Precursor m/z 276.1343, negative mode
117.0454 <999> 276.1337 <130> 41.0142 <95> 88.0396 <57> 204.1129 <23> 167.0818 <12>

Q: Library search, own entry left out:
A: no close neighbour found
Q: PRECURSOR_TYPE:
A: [M-H]-
Q: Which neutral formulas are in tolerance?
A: C9H20ClN7O (-0.8 ppm), C9H19F4N3O2 (+0.9 ppm), C14H19N3O3 (-3.8 ppm); 7 CHNOPSFCl formulas within 5 ppm
Q: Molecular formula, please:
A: C14H19N3O3
Q: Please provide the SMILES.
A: OC(C)C(=O)NC(C)(CO)Cn1cnc2ccccc21
Q: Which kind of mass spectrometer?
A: Orbitrap ID-X, MSn scans merged into one pseudo-MS2
Q: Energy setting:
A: merged NCE 20/30/40/60
